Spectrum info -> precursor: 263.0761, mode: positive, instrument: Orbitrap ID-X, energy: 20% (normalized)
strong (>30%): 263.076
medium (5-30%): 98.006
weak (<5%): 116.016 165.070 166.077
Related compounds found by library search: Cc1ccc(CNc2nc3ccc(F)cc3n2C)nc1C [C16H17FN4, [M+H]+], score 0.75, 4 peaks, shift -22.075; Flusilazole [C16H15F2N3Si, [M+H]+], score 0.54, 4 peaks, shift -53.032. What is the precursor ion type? [M+H]+. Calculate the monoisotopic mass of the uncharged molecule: 262.0688. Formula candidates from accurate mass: C12H11FN4S (-0.1 ppm), C13H17Cl2F (-1.2 ppm), C11H13ClF2N2O (+1.4 ppm), C7H14F3N2O3P (-2.3 ppm), C8H14ClF3N2O2 (-2.9 ppm); 14 CHNOPSFCl formulas within 5 ppm. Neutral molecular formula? C12H11FN4S. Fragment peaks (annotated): 166.077 C8H9FN3+; 98.006 C4H4NS+. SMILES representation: Cn1c(NCc2cscn2)nc2c(F)cccc21.
